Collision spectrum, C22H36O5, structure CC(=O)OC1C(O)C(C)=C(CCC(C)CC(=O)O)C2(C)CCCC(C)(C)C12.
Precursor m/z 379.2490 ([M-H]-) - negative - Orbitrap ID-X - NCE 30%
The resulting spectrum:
<peaks>
- 319.226|100 (C20H31O3-)
- 59.013|27 (C2H3O2-)
- 379.247|7 (C22H35O5-)
- 181.086|4 (C10H13O3-)
- 135.030|3
</peaks>
